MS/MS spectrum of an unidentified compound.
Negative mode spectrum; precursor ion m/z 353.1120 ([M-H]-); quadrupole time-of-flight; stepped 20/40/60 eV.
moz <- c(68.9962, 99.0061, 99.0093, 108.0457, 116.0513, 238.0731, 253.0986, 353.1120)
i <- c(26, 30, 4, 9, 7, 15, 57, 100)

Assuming [M-H]-, subtracting the adduct gives 353.1120 + 1.0073 = 354.1193 Da for the neutral.
My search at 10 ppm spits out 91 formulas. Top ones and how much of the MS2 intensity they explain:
C17H17F3N2O3 +0.4 ppm, 100%
C10H17F3N8OS -1.5 ppm, 100%
C14H18F4N2O4 -2.8 ppm, 100%
Although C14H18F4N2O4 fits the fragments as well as C17H17F3N2O3 does, the formula is C17H17F3N2O3 (+0.4 ppm, RDBE 9).
Breaking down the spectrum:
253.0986 C15H13N2O2-, loss of C2H3F3O
108.0457 C6H6NO-, loss of C11H10F3NO2
99.0061 C2H2F3O-, loss of C15H14N2O2
68.9962 CF3-, loss of C16H16N2O3
Fragmentation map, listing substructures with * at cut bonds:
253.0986 *Cc1ccc(CNC(=O)c2ccc(OC)nc2)cc1
108.0457 *c1ccc(OC)nc1
99.0061 *OCC(F)(F)F
68.9962 *C(F)(F)F
Output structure COc1ccc(C(=O)NCc2ccc(COCC(F)(F)F)cc2)cn1, formula C17H17F3N2O3.
